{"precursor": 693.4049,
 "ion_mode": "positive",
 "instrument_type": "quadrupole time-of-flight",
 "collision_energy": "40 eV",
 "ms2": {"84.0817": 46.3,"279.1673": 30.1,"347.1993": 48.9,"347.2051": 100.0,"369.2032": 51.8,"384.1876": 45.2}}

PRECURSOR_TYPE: [2M+H]+. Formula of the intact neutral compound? C16H25F3N4O. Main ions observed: 347.2051 C16H26F3N4O+; 84.0817 C5H10N+. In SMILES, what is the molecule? CC(C)(C)CC(NC(=O)N1CCCCC1c1cn[nH]c1)C(F)(F)F.
